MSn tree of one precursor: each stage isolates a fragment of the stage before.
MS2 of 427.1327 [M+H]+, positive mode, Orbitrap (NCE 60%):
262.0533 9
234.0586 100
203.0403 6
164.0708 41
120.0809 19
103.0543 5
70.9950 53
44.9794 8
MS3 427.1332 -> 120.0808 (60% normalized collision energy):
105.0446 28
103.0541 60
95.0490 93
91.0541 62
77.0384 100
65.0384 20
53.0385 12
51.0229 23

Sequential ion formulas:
C22H23N2O5S+ -(C14H13NO5S)-> C8H10N+
FORMULA: C22H22N2O5S
SMILES: OC(=O)C(Cc1ccccc1)NC(=O)Cc1csc(-c2cccc(OC)c2OC)n1
